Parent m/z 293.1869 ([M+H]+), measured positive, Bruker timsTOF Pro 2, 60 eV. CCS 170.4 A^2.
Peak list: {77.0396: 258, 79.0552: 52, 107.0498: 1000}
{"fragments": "107.0498 C7H7O+; 79.0552 C6H7+; 77.0396 C6H5+", "diagnostic_ions": "107.0498 = hydroxybenzyl; 77.0396 = phenyl", "formula": "C16H24N2O3", "groups": "carboxylic acid; tertiary amine; benzene ring", "smiles": "CCOc1ccc(CN2CCCN(CC(=O)O)CC2)cc1", "name": "2-{4-[(4-ethoxyphenyl)methyl]-1,4-diazepan-1-yl}acetic acid"}
